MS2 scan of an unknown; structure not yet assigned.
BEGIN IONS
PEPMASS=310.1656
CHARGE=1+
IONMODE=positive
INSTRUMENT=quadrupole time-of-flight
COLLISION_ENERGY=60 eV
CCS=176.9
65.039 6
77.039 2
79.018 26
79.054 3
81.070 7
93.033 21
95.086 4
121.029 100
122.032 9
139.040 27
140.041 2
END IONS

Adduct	[M+H]+
Formula	C16H23NO5
Smiles	Cc1oc(CN(C)C(=O)CCC2CCC(C)O2)cc1C(=O)O
Name	2-methyl-5-{[N-methyl-3-(5-methyloxolan-2-yl)propanamido]methyl}furan-3-carboxylic acid
